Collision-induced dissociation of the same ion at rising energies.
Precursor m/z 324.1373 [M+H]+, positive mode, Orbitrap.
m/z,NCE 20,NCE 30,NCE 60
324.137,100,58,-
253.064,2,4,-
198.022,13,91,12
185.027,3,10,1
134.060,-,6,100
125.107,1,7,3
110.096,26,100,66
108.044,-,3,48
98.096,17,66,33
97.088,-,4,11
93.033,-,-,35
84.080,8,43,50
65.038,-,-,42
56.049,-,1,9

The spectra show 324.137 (C15H22N3O3S+) as the strongest signal at low energy, with 134.060 (C8H8NO+) taking its place at high energy.
Fragment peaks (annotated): 198.022 C8H8NO3S+, 134.060 C8H8NO+, 110.096 C7H12N+, 98.096 C6H12N+, 97.088 C6H11N+, 84.080 C5H10N+, 65.038 C5H5+
Which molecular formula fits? C15H21N3O3S
Annotation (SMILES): CC(=O)Nc1ccc(S(=O)(=O)N2CC(N3CCCC3)C2)cc1
